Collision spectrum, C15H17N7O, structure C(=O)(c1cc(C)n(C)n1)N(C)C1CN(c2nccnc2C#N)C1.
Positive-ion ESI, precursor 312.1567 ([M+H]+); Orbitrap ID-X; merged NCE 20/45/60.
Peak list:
312.157;1.000 (C15H18N7O+)
159.066;0.574 (C8H7N4+)
141.066;0.389
123.055;0.283 (C6H7N2O+)
132.055;0.054 (C7H6N3+)
154.097;0.043 (C7H12N3O+)
136.087;0.043 (C7H10N3+)
133.051;0.039 (C6H5N4+)
150.066;0.033 (C7H8N3O+)
105.044;0.032 (C6H5N2+)
97.039;0.031
109.076;0.029
